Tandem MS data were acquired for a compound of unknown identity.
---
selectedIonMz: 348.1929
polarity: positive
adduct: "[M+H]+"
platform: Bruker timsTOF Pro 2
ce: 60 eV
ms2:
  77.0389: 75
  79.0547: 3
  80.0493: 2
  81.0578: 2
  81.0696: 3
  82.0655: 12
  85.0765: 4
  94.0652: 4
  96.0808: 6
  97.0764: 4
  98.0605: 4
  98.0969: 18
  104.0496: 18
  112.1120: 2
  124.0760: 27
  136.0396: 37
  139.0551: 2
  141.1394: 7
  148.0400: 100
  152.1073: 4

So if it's [M+H]+, the molecule itself is 348.1929 - 1.0073 = 347.1856 Da.
Exam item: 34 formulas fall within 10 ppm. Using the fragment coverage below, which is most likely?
C18H25N3O4 +3.2 ppm, 100%
C16H22FN7O -3.9 ppm, 100%
C18H26ClN5 -5.9 ppm, 99%
C23H25NO2 -8.4 ppm, 95%
Fragment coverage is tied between C18H25N3O4 and C16H22FN7O; the assignment is C18H25N3O4 (+3.2 ppm, RDBE 8).
With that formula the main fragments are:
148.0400 C8H6NO2+, loss of C10H20N2O2
136.0396 C7H6NO2+, loss of C11H20N2O2
124.0760 C7H10NO+, loss of C11H16N2O3
104.0496 C7H6N+, loss of C11H20N2O4
77.0389 C6H5+, loss of C12H21N3O4; phenyl
Solution: 3-{3-[4-(2-hydroxy-2-methylpropyl)piperazin-1-yl]-3-oxopropyl}-2,3-dihydro-1,3-benzoxazol-2-one (C18H25N3O4), SMILES CC(C)(O)CN1CCN(C(=O)CCn2c(=O)oc3ccccc32)CC1.
